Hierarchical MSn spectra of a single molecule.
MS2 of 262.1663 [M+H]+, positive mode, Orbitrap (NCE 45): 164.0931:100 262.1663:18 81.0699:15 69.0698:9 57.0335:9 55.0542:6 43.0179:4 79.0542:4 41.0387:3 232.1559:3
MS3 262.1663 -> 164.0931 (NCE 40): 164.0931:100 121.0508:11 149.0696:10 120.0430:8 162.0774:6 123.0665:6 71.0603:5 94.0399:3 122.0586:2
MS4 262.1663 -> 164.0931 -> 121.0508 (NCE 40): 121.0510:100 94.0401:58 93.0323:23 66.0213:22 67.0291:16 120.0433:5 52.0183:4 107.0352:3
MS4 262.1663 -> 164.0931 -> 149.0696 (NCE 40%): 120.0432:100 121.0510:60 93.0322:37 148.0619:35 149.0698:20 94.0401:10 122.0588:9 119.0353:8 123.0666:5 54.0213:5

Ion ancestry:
C13H20N5O+ -(C6H10O)-> C7H10N5+ -(C2H5N)-> C5H5N4+
C13H20N5O+ -(C6H10O)-> C7H10N5+ -(CH3)-> C6H7N5+
{"formula": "C13H19N5O", "smiles": "C1COCC(Cn2cnc3c(N(C)C)ncnc32)C1"}
